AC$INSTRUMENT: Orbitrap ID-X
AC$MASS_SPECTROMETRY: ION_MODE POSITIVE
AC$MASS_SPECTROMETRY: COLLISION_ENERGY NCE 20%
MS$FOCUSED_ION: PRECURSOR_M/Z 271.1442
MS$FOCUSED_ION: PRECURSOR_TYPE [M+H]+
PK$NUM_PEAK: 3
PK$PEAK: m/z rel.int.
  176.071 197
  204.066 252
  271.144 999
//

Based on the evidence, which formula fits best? C16H18N2O2. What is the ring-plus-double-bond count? 9. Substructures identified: amide; methoxy; benzene ring; pyridine; piperidine. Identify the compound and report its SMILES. COc1ccc2nc(C(=O)N3CCCCC3)ccc2c1.
